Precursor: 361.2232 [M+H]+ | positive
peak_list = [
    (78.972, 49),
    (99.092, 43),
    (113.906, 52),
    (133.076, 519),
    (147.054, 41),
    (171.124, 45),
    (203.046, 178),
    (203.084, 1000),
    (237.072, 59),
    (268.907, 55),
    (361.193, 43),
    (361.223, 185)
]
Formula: C19H28N4O3
Fragments: 147.054 C8H7N2O+; 133.076 C8H9N2+; 99.092 C5H11N2+
Rdbe: 8
Groups: amide, lactam, alcohol, tertiary amine, aniline nitrogen, benzene ring, piperazine
Name: 8-[4-(2-hydroxybutyl)piperazine-1-carbonyl]-5-methyl-2,3,4,5-tetrahydro-1H-1,5-benzodiazepin-2-one
Smiles: CCC(O)CN1CCN(C(=O)c2ccc3c(c2)NC(=O)CCN3C)CC1
Instrument: Bruker timsTOF Pro 2
Collision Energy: stepped 20/40/60 eV
Ccs: 267.4
